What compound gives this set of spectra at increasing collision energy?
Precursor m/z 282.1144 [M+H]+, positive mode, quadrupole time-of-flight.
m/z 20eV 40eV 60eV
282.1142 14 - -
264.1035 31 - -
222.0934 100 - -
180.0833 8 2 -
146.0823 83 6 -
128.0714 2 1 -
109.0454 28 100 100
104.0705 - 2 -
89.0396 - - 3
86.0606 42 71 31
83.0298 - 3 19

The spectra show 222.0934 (C12H13FNO2+) as the strongest signal at low energy, with 109.0454 (C7H6F+) taking its place at high energy.
fragments	264.1035 C14H15FNO3+, 222.0934 C12H13FNO2+, 146.0823 C6H12NO3+, 109.0454 C7H6F+, 86.0606 C4H8NO+
formula	C14H16FNO4
smiles	O=C(O)CC1COCCN1C(=O)Cc1cccc(F)c1
